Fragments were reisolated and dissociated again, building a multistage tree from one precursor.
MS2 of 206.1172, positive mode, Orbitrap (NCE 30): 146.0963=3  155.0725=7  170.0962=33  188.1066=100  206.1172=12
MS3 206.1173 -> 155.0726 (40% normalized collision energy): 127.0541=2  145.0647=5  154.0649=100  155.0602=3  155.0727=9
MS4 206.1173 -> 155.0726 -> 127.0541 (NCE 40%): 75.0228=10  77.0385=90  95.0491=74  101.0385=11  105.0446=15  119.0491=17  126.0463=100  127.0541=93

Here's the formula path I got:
C12H16NO2+ -(CH7O2)-> C11H9N+ -(CH2N)-> C10H7+
{"adduct": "[M+H]+", "formula": "C12H15NO2", "smiles": "Cc1ccc(N2CCCC2)c(C(=O)O)c1"}
